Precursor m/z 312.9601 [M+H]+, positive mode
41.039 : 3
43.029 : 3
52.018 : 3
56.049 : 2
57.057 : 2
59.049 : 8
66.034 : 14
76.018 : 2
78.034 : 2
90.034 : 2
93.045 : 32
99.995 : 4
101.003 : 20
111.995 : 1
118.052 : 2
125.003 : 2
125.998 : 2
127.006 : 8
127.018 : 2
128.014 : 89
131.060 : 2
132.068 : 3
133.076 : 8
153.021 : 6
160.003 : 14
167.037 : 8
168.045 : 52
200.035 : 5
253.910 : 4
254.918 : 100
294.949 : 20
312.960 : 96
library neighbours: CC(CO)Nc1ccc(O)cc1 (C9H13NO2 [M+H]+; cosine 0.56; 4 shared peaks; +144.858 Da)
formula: C8H10ClIN2O
precursor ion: C8H11ClIN2O+
fragments: 294.949 C8H9ClIN2+, 254.918 C5H5ClIN2+, 168.045 C8H9ClN2+, 127.006 C5H4ClN2+, 93.045 C5H5N2+
neutral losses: H2O (water) to 294.949
smiles: CC(CO)Nc1cc(I)c(Cl)cn1
instrument: Orbitrap ID-X, MSn scans merged into one pseudo-MS2
collision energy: stepped or merged NCE 20/40/45/60
